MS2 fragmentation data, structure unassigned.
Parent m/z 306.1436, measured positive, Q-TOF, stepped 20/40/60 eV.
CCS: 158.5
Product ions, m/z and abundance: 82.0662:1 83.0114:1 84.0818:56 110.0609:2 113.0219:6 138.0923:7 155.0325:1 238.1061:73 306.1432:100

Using [M+H]+, the arithmetic 306.1436 - 1.0073 gives 305.1363 Da for M.
Mass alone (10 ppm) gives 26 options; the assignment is C13H18F3N3O2, error +4.0 ppm, RDBE 5.
Product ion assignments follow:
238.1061 C10H15F3NO2+, loss of C3H4N2
113.0219 C3H4F3O+, loss of C10H15N3O
84.0818 C5H10N+, loss of C8H9F3N2O2; tetrahydropyridinium (piperidine type)
Everything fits 1-[3-(1H-imidazol-1-yl)piperidin-1-yl]-3-(2,2,2-trifluoroethoxy)propan-1-one, C13H18F3N3O2, SMILES O=C(CCOCC(F)(F)F)N1CCCC(n2ccnc2)C1.
Can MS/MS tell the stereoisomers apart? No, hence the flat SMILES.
